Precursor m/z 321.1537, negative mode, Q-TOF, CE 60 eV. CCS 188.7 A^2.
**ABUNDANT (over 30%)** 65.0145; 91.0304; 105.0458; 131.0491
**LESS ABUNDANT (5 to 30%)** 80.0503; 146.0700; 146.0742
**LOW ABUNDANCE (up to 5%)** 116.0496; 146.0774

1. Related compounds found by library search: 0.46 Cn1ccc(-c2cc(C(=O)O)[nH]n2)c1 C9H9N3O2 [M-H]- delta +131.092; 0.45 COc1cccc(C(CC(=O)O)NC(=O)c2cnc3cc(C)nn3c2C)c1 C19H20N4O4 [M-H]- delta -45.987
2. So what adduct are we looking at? [M-H]-
3. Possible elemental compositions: C11H18N10O2 (-1.4 ppm), C16H20F2N4O (+1.4 ppm), C14H25F2N2O2P (-3.7 ppm), C19H19FN4 (+5.0 ppm), C17H29Cl2F (-6.4 ppm); 31 CHNOPSFCl formulas within 10 ppm
4. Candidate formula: C16H20F2N4O
5. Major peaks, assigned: 80.0503 C5H6N-; 65.0145 C3HN2-
6. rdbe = 8
7. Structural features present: amide, pyrazole
8. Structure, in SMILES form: Cn1ccc(-c2cc(C(=O)NC3CCC(C(F)F)CC3)n[nH]2)c1
9. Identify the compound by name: N-[4-(difluoromethyl)cyclohexyl]-5-(1-methyl-1H-pyrrol-3-yl)-1H-pyrazole-3-carboxamide
